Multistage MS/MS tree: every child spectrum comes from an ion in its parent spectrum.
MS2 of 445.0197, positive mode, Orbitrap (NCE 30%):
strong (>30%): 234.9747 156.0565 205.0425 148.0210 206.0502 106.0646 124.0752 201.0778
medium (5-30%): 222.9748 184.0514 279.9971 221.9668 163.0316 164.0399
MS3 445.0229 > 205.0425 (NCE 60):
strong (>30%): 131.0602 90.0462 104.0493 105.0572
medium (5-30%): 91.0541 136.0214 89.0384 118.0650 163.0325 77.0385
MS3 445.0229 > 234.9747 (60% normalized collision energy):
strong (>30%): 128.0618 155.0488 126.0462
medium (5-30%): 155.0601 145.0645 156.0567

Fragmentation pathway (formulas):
C20H18BrN2O3S+ -(C10H9BrO2)-> C10H9N2OS+
Adduct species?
[M+H]+
Which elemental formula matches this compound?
C20H17BrN2O3S
Propose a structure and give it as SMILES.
c12ccccc1c(Br)c(OCC(=O)NC(=S)Nc1cccc(CO)c1)cc2
